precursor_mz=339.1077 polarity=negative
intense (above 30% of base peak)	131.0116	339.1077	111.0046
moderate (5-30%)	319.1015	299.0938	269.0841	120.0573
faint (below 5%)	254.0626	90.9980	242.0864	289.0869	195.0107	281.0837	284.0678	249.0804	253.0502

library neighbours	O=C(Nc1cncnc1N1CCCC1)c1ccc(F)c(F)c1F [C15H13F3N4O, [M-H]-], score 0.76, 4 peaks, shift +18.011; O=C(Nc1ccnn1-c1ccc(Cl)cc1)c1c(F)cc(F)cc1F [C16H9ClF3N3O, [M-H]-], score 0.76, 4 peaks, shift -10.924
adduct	[M-H]-
candidate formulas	C15H15F3N4O2 (+0.8 ppm), C14H22F2O5S (-1.8 ppm), C10H13FN10O3 (-1.9 ppm); 77 CHNOPSFCl formulas within 10 ppm
formula	C15H15F3N4O2
neutral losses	FH (hydrogen fluoride) to 319.1015
smiles	CN(CC1OCCC1c1ncn[nH]1)C(=O)c1ccc(F)c(F)c1F
instrument	Bruker timsTOF Pro 2
collision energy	20/40/60 eV combined
ccs	177.6
